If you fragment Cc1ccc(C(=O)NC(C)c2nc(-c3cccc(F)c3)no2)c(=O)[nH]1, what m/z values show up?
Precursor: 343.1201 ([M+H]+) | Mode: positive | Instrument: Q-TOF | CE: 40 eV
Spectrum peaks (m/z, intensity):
80.0497:3 108.0448:10 135.0558:2 136.0398:100
CCS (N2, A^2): 180.8
